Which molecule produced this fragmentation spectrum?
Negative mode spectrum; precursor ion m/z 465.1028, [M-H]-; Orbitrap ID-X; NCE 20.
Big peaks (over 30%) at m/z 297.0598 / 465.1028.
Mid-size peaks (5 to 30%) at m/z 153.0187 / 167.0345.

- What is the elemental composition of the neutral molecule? C21H22O12
- Name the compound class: Tannins / Hydrolyzable tannins
- Translate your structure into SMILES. COc1cc(C(=O)O)ccc1OC1OC(COC(=O)c2ccc(O)c(O)c2)C(O)C(O)C1O
